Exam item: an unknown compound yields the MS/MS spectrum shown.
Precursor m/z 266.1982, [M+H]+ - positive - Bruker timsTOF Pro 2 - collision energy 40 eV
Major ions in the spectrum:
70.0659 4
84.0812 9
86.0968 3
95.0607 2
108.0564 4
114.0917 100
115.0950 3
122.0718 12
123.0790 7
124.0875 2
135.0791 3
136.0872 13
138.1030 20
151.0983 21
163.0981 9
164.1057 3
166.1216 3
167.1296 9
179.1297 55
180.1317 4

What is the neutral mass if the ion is [M+H]+? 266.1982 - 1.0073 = 265.1909 Da.
Entry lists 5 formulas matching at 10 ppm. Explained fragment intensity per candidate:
C10H24FN5O2 -1.8 ppm, 43%
C13H23N5O +2.5 ppm, 98%
C11H28N3O2P -3.7 ppm, 74%
C12H27NO5 +7.5 ppm, 31%
Final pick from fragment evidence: C13H23N5O, at +2.5 ppm, RDBE 5.
Explained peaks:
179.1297 C9H15N4+, loss of morpholine (C4H9NO)
167.1296 C8H15N4+, loss of C5H9NO
163.0981 C8H11N4+, loss of C5H13NO
151.0983 C7H11N4+, loss of C6H13NO
138.1030 C7H12N3+, loss of C6H12N2O
136.0872 C7H10N3+, loss of C6H14N2O
122.0718 C6H8N3+, loss of C7H16N2O
114.0917 C6H12NO+, loss of C7H12N4
84.0812 C5H10N+, loss of C8H14N4O
So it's N(C)(C)c1nccc(N(C)CCN2CCOCC2)n1, which fits C13H23N5O.
